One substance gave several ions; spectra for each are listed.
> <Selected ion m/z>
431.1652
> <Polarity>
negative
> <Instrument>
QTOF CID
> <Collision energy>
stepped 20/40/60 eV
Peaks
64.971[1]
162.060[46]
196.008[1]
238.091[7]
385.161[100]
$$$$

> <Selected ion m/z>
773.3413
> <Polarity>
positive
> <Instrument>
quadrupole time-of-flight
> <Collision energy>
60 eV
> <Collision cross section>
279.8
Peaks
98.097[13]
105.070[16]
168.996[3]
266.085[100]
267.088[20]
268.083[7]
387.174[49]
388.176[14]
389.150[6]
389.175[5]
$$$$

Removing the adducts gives 386.1670 from 431.1652 as [M+HCOO]-; 386.1670 from 773.3413 as [2M+H]+.
{"formula": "C21H26N2O3S", "fragments": "from the [2M+H]+ precursor, 266.085 C13H16NO3S+, 168.996 C7H5O3S+, 105.070 C8H9+, 98.097 C6H12N+", "smiles": "c1(CCNC(=O)c2cccc(S(=O)(=O)N3CCCCCC3)c2)ccccc1"}
